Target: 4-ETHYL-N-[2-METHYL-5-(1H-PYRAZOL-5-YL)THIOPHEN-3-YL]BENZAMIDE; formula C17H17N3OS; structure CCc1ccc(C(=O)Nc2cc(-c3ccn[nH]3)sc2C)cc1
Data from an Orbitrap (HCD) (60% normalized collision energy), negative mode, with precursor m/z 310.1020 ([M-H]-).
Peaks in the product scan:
292.090|27 [C17H14N3S-]; 290.075|31; 277.067|90 [C16H11N3S-]; 259.110|32; 204.023|100 [C9H6N3OS-]; 178.044|84 [C8H8N3S-]; 177.036|70; 176.017|53; 161.017|29 [C8H5N2S-]; 98.006|31; 82.995|37; 41.998|53 [CNO-]
